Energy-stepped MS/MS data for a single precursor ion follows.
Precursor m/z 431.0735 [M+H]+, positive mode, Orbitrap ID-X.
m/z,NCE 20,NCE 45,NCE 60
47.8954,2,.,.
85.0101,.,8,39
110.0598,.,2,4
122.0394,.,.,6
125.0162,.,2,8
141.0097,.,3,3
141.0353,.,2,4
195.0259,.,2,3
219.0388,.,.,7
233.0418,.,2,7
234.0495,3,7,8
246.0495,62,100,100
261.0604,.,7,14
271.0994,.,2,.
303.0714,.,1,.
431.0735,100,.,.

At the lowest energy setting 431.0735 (C20H17ClFN4O2S+) is the base peak; at the highest, 246.0495 (C12H9FN3S+) is.
{"fragments": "261.0604 C12H10FN4S+, 246.0495 C12H9FN3S+", "formula": "C20H16ClFN4O2S", "smiles": "O=C(COc1ccc(Cl)cc1)NCCc1csc2nc(-c3ccc(F)cc3)nn12"}
